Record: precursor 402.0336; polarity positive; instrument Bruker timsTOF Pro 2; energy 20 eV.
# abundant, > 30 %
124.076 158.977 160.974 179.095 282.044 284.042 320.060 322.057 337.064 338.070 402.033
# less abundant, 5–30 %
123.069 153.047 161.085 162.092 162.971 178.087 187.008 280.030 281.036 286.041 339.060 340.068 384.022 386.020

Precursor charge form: [M+H]+. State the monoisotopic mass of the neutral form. 401.0255. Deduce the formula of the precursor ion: C17H18Cl2NO4S+. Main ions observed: 384.022 C17H16Cl2NO3S+, 179.095 C10H13NO2+, 158.977 C7H5Cl2+, 124.076 C7H10NO+, 123.069 C7H9NO+. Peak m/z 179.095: C10H13NO2+. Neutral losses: H2O (water) to 384.022. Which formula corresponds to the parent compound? C17H17Cl2NO4S. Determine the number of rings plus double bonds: 9. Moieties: amide, methoxy, benzene ring, aryl chloride. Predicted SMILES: COc1ccccc1NC(=O)C(C)S(=O)(=O)Cc1ccc(Cl)c(Cl)c1.
